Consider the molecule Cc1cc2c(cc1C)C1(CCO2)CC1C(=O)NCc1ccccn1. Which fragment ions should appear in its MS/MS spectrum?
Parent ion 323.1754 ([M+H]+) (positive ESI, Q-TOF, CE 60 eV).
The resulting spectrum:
185.060 <100%>  200.084 <45%>  172.089 <32%>  129.071 <31%>  157.066 <26%>  92.050 <25%>  159.081 <18%>  128.063 <16%>  199.076 <14%>  171.081 <14%>  182.073 <10%>  119.086 <10%>
